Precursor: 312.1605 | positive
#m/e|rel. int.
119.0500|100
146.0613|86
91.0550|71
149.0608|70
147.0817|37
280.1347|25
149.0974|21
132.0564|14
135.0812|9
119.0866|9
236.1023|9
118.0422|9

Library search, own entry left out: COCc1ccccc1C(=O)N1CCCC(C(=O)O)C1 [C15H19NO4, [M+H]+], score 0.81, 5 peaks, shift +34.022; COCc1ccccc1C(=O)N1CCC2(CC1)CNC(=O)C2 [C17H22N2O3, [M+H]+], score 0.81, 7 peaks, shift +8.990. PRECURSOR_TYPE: [M+H]+. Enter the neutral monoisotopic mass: 311.1521. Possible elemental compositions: C19H21NO3 (+3.5 ppm), C13H22N5O2P (+6.8 ppm), C12H18FN7O2 (+8.4 ppm); 27 CHNOPSFCl formulas within 10 ppm. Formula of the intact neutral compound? C19H21NO3. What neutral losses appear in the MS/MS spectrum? CH4O (methanol) to 280.1347. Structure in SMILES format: COCc1ccccc1C(=O)N1CCc2cccc(OC)c2C1. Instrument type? Bruker timsTOF Pro 2. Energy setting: 40 eV. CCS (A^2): 171.3.
